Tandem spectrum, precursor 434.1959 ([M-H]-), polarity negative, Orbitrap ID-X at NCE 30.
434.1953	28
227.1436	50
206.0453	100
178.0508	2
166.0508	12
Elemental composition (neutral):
C26H29NO5
Precursor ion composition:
C26H28NO5-
Peak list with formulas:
227.1436 C16H19O-; 206.0453 C10H8NO4-; 166.0508 C8H8NO3-
What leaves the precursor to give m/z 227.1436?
C10H9NO4
2D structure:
COC(=O)c1ccc(O)c(NC(=O)COc2ccc(C34CC5CC(CC(C5)C3)C4)cc2)c1
